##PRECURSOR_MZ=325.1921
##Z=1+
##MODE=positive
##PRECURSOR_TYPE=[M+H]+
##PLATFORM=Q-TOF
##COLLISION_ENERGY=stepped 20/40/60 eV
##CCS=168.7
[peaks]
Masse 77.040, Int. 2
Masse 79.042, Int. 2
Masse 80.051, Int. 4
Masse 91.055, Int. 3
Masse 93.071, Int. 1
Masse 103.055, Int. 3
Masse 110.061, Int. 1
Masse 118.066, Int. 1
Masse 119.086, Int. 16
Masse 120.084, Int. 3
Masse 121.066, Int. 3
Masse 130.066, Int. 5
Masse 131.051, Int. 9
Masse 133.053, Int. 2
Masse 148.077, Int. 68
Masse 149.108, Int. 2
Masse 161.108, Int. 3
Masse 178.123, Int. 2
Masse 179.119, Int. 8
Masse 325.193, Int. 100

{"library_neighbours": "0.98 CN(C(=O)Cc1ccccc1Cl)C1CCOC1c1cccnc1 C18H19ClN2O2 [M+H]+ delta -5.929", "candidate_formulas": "C20H24N2O2 (+3.2 ppm), C12H29ClN6S (-4.5 ppm), C10H28N8S2 (-9.3 ppm); 27 CHNOPSFCl formulas within 10 ppm", "formula": "C20H24N2O2", "diagnostic_ions": "91.055 = benzyl/tropylium", "smiles": "Cc1cccc(C)c1CC(=O)N(C)C1CCOC1c1cccnc1"}
